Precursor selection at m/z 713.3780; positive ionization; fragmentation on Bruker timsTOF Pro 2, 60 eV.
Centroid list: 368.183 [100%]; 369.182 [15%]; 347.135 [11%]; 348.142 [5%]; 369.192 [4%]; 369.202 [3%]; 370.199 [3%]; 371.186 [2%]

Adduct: [2M+Na]+
Neutral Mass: 345.1940
Formula: C20H27NO4
Fragments: 368.183 C20H27NNaO4+
Smiles: CC1CC(C(=O)N2CCC(Cc3ccccc3C(=O)O)CC2)CCO1
Name: 2-{[1-(2-methyloxane-4-carbonyl)piperidin-4-yl]methyl}benzoic acid
